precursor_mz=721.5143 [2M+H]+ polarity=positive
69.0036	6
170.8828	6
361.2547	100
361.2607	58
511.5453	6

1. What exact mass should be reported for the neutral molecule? 360.2525
2. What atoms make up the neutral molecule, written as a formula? C20H32N4O2
3. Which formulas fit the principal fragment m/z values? 361.2607 C20H33N4O2+
4. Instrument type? Bruker timsTOF Pro 2
5. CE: 20 eV
6. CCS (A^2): 287.6
